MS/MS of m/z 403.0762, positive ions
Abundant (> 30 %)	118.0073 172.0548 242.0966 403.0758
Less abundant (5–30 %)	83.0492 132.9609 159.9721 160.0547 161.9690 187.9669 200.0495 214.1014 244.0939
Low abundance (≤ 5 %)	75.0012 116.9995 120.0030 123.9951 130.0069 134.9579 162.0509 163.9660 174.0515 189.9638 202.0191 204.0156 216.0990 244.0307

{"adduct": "[M+H]+", "neutral_mass": "402.0684", "candidate_formulas": "C15H18ClF3O7 (-1.0 ppm), C16H20Cl2N4O2S (+1.3 ppm), C15H14N8O2S2 (+2.0 ppm), C12H24ClN4O3PS2 (-6.6 ppm), C16H16F6O3S (-8.7 ppm); 248 CHNOPSFCl formulas within 10 ppm", "formula": "C16H20Cl2N4O2S", "fragments": "242.0966 C10H16N3O2S+; 172.0548 C6H10N3OS+; 118.0073 C2H4N3OS+", "groups": "amide, thioether, benzene ring, aryl chloride", "smiles": "CCCn1c(O)nnc1SC(C(=O)Nc1cc(Cl)ccc1Cl)C(C)C", "instrument": "Bruker timsTOF Pro 2", "collision_energy": "stepped 20/40/60 eV", "ccs": "196.0"}
